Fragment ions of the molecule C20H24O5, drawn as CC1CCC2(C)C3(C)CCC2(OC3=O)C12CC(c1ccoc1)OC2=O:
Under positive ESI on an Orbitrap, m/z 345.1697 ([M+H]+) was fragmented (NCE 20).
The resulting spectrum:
121.1008 88 C9H13+
205.1222 43 C13H17O2+
253.1587 116 C18H21O+
281.1176 21 C18H17O3+
281.1537 36 C19H21O2+
299.1646 999 C19H23O3+
